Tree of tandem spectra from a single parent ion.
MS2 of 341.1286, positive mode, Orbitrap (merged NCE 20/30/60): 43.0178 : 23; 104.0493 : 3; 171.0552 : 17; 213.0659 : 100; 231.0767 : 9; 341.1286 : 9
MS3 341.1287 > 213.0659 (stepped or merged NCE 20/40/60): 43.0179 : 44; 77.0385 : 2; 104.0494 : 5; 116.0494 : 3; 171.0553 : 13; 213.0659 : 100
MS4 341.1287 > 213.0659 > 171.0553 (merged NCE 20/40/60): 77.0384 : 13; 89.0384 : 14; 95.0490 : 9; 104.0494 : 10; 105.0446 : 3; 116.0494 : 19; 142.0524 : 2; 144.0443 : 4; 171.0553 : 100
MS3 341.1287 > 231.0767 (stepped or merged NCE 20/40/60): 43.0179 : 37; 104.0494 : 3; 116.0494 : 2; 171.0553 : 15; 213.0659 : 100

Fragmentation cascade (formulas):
C22H17N2O2+ -(C10H8)-> C12H9N2O2+ -(C2H2O)-> C10H7N2O+
1. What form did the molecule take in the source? [M+H]+
2. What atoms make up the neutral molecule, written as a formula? C22H16N2O2
3. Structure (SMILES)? CC(=O)c1nn(-c2ccccc2)cc1C(=O)c1cccc2ccccc12
